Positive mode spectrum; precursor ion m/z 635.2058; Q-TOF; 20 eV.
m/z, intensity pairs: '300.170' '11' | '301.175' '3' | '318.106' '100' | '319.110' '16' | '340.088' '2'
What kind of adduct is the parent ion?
[2M+H]+
So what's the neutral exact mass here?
317.0987
Proposed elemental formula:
C13H14F3N3O3
